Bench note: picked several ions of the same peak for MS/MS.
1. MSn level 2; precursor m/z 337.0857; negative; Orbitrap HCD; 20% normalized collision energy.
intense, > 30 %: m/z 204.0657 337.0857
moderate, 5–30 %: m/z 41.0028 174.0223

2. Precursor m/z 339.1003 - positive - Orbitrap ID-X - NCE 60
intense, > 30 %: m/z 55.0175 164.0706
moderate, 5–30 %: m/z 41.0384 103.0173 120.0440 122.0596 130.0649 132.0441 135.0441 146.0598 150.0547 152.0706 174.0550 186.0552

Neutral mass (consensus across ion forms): 338.0930 from 337.0857 as [M-H]-, 338.0930 from 339.1003 as [M+H]+
Question: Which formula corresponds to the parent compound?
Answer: C15H18N2O5S
Question: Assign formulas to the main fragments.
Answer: from the [M+H]+ precursor, 174.0550 C10H8NO2+; 164.0706 C9H10NO2+; 122.0596 C7H8NO+; 120.0440 C7H6NO+; 55.0175 C3H3O+
Question: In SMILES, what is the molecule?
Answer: COC(=O)c1ccc(NC(=O)C2CN(S(=O)(=O)C3CC3)C2)cc1
